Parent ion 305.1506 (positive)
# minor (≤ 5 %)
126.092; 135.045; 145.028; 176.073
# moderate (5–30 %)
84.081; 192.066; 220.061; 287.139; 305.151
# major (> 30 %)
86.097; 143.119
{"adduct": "[M+H]+", "formula": "C16H20N2O4", "fragments": "287.139 C16H19N2O3+; 220.061 C11H10NO4+; 192.066 C10H10NO3+; 143.119 C7H15N2O+; 135.045 C8H7O2+; 126.092 C7H12NO+; 86.097 C5H12N+; 84.081 C5H10N+", "smiles": "O=C(Cc1cccc(C(=O)O)c1)NCC(=O)N1CCCCC1", "name": "3-({[2-oxo-2-(piperidin-1-yl)ethyl]carbamoyl}methyl)benzoic acid", "instrument": "Bruker timsTOF Pro 2", "collision_energy": "20 eV", "ccs": "174.4"}
